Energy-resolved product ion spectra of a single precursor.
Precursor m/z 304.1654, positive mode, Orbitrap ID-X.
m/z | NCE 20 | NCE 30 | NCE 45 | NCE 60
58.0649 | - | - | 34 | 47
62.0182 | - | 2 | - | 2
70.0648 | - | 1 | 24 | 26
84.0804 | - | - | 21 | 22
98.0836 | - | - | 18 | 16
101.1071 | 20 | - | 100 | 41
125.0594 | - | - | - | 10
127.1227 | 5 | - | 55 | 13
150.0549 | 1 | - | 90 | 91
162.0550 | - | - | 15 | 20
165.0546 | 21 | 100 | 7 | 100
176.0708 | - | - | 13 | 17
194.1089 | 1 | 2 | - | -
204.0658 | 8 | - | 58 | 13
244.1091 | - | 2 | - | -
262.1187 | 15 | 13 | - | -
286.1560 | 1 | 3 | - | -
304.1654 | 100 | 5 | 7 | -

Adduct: [M+H]+
Formula: C16H21N3O3
Smiles: COc1cccc(N2C(=O)CC(N3CCN(C)CC3)C2=O)c1
